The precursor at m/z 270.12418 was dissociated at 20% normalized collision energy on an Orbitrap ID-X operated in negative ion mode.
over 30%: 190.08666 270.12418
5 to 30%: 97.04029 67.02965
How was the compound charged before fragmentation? [M-H]-. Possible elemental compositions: C12H21ClF3N (0.0 ppm), C7H21N5O4S (+0.1 ppm), C15H17N3O2 (-2.3 ppm), C8H14FN9O (+3.4 ppm); 8 CHNOPSFCl formulas within 5 ppm. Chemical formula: C15H17N3O2. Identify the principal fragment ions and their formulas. 190.08666 C11H12NO2-; 67.02965 C3H3N2-. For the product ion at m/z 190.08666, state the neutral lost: C4H4N2. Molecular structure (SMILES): CC1(C)COc2ccc(C(=O)NCc3ccn[nH]3)cc21.
